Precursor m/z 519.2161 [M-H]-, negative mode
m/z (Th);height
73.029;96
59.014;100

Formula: C28H37ClO7
Fragments: 73.029 C3H5O2-; 59.014 C2H3O2-
Class: Steroids and steroid derivatives / Pregnane steroids
Name: Beclomethasone dipropionate
Smiles: C1=CC(=O)C=C2CCC3C4CC(C)C(OC(=O)CC)(C(=O)COC(=O)CC)C4(C)CC(O)C3(Cl)C12C
Instrument: Orbitrap ID-X
Collision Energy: NCE 60%
